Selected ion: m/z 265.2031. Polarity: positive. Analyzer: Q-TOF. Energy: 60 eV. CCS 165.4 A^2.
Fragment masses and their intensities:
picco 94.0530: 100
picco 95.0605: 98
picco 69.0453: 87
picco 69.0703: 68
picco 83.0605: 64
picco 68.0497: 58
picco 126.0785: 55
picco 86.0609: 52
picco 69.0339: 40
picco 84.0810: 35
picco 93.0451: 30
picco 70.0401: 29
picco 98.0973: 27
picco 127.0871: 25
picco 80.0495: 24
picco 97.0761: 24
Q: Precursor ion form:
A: [M+H]+
Q: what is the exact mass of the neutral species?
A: 264.1950
Q: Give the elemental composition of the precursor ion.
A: C14H25N4O+
Q: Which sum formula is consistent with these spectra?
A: C14H24N4O
Q: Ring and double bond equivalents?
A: 5
Q: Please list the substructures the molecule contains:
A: secondary amine
Q: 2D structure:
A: CC1(C)CCCC(NC2COCC2n2ccnn2)C1
